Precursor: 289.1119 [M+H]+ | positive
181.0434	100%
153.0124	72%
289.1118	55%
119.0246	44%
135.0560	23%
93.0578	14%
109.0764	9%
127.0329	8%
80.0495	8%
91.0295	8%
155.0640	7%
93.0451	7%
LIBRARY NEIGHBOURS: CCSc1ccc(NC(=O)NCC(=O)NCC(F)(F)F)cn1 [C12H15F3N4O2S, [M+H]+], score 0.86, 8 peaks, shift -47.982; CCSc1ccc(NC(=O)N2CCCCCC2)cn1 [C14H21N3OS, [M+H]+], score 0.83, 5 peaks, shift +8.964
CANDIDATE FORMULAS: C14H16N4OS (+0.5 ppm), C12H18FN2O3P (+2.5 ppm), C11H22F2O2S2 (+5.9 ppm); 38 CHNOPSFCl formulas within 10 ppm
FORMULA: C14H16N4OS
PRECURSOR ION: C14H17N4OS+
SMILES: CCSc1ccc(NC(=O)NCc2ccncc2)cn1
INSTRUMENT: Bruker timsTOF Pro 2
COLLISION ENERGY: 20/40/60 eV combined
CCS: 174.1
